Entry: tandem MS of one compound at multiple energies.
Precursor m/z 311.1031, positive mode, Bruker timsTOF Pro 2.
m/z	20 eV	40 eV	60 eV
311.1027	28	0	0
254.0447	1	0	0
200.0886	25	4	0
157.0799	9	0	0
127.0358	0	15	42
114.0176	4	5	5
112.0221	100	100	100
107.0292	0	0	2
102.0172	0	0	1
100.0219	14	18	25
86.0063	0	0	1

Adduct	[M+H]+
Fragments	200.0886 C10H12F2NO+, 127.0358 C7H5F2+, 112.0221 C5H6NS+, 100.0219 C4H6NS+
Formula	C15H16F2N2OS
Smiles	CCN(CCc1nccs1)C(=O)Cc1ccc(F)c(F)c1
